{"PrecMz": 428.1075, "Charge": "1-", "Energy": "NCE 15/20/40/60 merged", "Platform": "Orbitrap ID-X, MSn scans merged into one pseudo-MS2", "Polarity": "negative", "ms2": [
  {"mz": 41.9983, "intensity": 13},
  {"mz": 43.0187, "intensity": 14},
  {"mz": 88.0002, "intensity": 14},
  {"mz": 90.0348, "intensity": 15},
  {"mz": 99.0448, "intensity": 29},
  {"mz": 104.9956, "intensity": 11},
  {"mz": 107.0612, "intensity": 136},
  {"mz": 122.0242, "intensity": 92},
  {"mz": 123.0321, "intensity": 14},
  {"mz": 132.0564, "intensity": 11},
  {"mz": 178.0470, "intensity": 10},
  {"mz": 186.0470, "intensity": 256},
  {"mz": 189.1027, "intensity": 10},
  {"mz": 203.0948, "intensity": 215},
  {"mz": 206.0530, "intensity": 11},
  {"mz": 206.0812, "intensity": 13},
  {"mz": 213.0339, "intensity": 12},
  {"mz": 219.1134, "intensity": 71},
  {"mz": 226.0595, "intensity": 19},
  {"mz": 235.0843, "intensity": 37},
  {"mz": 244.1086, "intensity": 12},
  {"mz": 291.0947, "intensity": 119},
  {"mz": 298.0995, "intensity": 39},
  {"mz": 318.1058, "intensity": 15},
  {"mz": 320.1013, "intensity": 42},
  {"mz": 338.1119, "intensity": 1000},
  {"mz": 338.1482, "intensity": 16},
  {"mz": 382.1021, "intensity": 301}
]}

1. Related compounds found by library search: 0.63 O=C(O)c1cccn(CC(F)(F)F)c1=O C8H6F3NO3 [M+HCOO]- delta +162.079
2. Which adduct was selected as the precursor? [M+HCOO]-
3. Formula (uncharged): C17H16F3N3O4
4. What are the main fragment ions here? 382.1021 C17H15F3N3O4-, 338.1119 C16H15F3N3O2-, 320.1013 C16H13F3N3O-, 298.0995 C16H13FN3O2-, 203.0948 C12H13NO2-
5. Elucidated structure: O=C(O)c1cnn(-c2cccc(NC(=O)C3CCCOC3)c2)c1C(F)(F)F
